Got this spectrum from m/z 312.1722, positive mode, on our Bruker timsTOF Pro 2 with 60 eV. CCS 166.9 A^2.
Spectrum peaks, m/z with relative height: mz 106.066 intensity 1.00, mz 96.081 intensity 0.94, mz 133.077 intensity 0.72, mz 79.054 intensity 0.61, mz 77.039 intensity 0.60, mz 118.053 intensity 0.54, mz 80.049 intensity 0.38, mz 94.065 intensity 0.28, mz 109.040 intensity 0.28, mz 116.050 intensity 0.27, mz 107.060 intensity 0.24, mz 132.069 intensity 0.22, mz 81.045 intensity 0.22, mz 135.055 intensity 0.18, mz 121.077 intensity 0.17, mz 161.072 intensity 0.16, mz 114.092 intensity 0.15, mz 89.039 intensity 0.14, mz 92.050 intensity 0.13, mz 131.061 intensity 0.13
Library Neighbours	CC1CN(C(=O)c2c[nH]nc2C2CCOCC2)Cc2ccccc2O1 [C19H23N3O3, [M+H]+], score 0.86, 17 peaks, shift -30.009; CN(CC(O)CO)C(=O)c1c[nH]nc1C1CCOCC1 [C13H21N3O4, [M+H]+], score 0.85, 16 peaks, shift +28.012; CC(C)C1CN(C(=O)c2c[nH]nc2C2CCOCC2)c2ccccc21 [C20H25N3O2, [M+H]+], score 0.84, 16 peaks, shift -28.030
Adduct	[M+H]+
Candidate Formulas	C16H26NO3P (-0.3 ppm), C15H22FN3O3 (+1.3 ppm), C12H27Cl2N5 (+1.8 ppm), C15H25ClF3N (+6.9 ppm); 26 CHNOPSFCl formulas within 10 ppm
Formula	C15H22FN3O3
Fragments	133.077 C8H9N2+, 118.053 C7H6N2+, 109.040 C5H5N2O+, 106.066 C7H8N+, 96.081 C6H10N+, 94.065 C6H8N+, 80.049 C5H6N+, 79.054 C6H7+
Smiles	C1CCC(F)(CO)CN1C(=O)c1c[nH]nc1C1CCOCC1
Name	{3-fluoro-1-[3-(oxan-4-yl)-1H-pyrazole-4-carbonyl]piperidin-3-yl}methanol
